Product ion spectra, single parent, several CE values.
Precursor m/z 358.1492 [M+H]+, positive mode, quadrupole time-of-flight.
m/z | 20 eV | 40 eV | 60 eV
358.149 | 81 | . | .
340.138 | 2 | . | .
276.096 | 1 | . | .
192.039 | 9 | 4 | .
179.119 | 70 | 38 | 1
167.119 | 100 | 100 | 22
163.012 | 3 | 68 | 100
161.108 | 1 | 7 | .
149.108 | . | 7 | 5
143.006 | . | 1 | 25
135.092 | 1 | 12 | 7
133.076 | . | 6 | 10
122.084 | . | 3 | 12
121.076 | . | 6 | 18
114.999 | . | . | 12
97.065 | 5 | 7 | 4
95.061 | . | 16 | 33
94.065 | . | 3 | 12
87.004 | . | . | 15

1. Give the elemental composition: C15H18F3N5O2
2. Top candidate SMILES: Cn1nccc1C1OCCCC1CNC(=O)c1cc(C(F)(F)F)n[nH]1
